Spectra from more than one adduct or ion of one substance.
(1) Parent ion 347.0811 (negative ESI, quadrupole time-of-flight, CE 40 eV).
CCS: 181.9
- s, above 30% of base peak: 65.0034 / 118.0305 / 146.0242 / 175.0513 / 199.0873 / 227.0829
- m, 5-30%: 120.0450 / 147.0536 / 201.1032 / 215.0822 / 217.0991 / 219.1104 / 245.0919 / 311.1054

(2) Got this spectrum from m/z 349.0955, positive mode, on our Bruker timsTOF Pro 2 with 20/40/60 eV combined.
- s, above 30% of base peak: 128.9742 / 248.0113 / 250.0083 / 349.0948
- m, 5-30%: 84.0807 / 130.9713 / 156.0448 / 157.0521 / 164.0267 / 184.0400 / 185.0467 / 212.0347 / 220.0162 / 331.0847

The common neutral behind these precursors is 348.0884 from 347.0811 as [M-H]-, 348.0882 from 349.0955 as [M+H]+.
Which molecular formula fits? C17H17ClN2O4. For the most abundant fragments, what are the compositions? from the [M+H]+ precursor, 248.0113 C12H7ClNO3+; 220.0162 C11H7ClNO2+; 184.0400 C11H6NO2+; 156.0448 C10H6NO+; 128.9742 C5H2ClO2+. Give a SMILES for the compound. O=C(Nc1cccc(C(=O)N2CCCC(O)C2)c1)c1ccc(Cl)o1.
